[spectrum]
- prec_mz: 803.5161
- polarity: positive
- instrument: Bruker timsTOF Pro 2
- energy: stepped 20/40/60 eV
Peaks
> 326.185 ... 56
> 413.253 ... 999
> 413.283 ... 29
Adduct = [2M+Na]+
Formula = C21H34N4O3
Rdbe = 7
Smiles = Cc1cccc(NC(=O)CN(C)CC(=O)NCC(C)(C)N2CCOCC2)c1C
